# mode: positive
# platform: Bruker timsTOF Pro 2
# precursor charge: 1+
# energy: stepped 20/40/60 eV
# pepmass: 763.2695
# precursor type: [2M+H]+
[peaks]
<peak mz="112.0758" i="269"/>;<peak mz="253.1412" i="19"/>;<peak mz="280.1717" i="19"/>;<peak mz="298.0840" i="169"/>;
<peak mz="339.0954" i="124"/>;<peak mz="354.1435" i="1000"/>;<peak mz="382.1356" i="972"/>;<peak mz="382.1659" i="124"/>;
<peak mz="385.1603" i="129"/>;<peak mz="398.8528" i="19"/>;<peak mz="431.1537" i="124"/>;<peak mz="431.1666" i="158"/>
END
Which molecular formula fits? C18H18F3N3O3
Compound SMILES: Cc1oc(-c2cccc(C(F)(F)F)c2)nc1C(=O)N1CCNC(=O)C1(C)C
